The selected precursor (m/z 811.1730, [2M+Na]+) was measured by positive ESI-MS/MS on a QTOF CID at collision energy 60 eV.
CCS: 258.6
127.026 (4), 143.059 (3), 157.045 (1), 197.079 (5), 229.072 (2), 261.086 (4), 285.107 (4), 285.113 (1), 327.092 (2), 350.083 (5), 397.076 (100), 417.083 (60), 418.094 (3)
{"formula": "C17H16F2N4O3S", "smiles": "CCn1c(-c2ccccn2)nnc1S(=O)(=O)Cc1cccc(OC(F)F)c1", "name": "2-(5-{[3-(difluoromethoxy)phenyl]methanesulfonyl}-4-ethyl-4H-1,2,4-triazol-3-yl)pyridine"}
